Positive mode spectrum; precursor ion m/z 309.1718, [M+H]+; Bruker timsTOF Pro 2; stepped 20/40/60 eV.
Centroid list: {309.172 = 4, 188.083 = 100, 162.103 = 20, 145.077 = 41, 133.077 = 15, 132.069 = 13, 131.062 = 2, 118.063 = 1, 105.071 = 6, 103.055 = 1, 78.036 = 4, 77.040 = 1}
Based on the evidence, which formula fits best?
C18H20N4O
Name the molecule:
3-(2-{imidazo[1,2-a]pyridin-2-yl}ethyl)-1-(1-phenylethyl)urea
Suggested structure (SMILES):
CC(NC(=O)NCCc1cn2ccccc2n1)c1ccccc1
